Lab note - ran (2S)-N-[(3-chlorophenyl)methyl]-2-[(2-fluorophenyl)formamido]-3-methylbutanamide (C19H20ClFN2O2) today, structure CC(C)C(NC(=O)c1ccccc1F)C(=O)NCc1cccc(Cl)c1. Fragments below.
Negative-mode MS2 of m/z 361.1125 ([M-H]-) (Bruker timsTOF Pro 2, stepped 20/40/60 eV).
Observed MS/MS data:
95.0301 ... 0.06 = C6H4F- / 97.0039 ... 0.12 / 174.0922 ... 0.15 = C11H12NO- / 222.0204 ... 0.25 = C10H7ClN2O2- / 265.0757 ... 1.00 = C13H14ClN2O2- / 361.1134 ... 0.63 = C19H19ClFN2O2-
